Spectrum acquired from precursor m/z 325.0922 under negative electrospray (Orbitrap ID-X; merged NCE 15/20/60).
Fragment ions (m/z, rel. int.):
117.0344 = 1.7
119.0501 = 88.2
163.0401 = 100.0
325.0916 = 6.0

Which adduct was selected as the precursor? [M-H]-
Computed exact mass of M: 326.1002
Formula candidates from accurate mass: C13H20F2O5S (-1.5 ppm), C15H18O8 (-2.1 ppm), C13H18ClF3N2O2 (-4.3 ppm), C16H22O3S2 (-4.8 ppm); 32 CHNOPSFCl formulas within 5 ppm
Which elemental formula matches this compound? C15H18O8
Annotated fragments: 163.0401 C9H7O3-, 119.0501 C8H7O-
Identify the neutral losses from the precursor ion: C6H10O5 (an anhydrohexose) to 163.0401
What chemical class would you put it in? Organooxygen compounds / Carbohydrates and carbohydrate conjugates
Please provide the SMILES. O=C(O)C=Cc1ccccc1OC1OC(CO)C(O)C(O)C1O
What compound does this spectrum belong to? Melilotoside
